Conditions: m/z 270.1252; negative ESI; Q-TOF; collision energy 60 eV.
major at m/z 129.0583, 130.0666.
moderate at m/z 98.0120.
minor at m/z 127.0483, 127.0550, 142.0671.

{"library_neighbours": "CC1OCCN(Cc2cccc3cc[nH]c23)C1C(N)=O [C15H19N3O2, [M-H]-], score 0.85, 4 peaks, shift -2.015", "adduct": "[M-H]-", "neutral_mass": "271.1321", "candidate_formulas": "C15H17N3O2 (+1.5 ppm), C10H20F3N3S (-1.9 ppm), C9H22ClN3O4 (+9.6 ppm); 19 CHNOPSFCl formulas within 10 ppm", "formula": "C15H17N3O2", "precursor_ion": "C15H16N3O2-", "fragments": "130.0666 C9H8N-, 129.0583 C9H7N-, 98.0120 C3H2N2O2-", "smiles": "CCC1NC(=O)N(CCc2cc3ccccc3[nH]2)C1=O"}
